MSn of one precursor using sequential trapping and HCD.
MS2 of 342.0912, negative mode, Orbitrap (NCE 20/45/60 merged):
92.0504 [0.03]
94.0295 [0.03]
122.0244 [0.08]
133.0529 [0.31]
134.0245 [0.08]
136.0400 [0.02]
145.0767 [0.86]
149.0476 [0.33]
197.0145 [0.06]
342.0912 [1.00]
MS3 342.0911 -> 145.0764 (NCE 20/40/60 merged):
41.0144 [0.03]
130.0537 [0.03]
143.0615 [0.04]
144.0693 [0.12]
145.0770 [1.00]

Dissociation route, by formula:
C17H16N3O3S- -(C8H7NO3S)-> C9H9N2-
{"adduct": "[M-H]-", "formula": "C17H17N3O3S", "smiles": "CC(=O)Nc1ccc(S(=O)(=O)n2cnc3cc(C)c(C)cc32)cc1"}
